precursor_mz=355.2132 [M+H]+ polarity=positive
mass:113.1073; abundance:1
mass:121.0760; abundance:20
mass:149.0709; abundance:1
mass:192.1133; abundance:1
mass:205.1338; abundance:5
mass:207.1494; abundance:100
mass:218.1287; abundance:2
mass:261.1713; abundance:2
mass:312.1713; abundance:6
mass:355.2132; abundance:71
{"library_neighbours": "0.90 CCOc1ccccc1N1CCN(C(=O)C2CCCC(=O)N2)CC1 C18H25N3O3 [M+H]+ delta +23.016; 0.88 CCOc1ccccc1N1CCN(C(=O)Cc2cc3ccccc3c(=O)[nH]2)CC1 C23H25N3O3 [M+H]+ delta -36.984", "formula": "C20H26N4O2", "precursor_ion": "C20H27N4O2+", "groups": "amide; tertiary amine; benzene ring; piperazine; pyrazole", "smiles": "[nH]1ncc2c1CCC(C(=O)N1CCN(CCOc3ccccc3)CC1)C2", "instrument": "Orbitrap ID-X", "collision_energy": "20% (normalized)"}
